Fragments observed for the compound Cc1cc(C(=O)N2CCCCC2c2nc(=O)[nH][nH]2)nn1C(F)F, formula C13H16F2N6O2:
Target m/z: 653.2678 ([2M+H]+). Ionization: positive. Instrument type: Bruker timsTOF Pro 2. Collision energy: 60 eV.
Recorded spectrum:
84.082 35 C5H10N+
109.040 32 C5H5N2O+
152.083 100
159.037 62 C6H5F2N2O+
178.097 20 C9H12N3O+
228.094 13 C10H12F2N3O+
259.130 55 C12H15N6O+
